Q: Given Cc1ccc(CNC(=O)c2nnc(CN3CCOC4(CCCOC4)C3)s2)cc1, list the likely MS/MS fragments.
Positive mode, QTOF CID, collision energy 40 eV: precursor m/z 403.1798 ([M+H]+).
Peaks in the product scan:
STRONG (> 30 %) | 170.119
MEDIUM (5–30 %) | 86.060 / 100.076
WEAK (≤ 5 %) | 71.050
CCS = 208.5
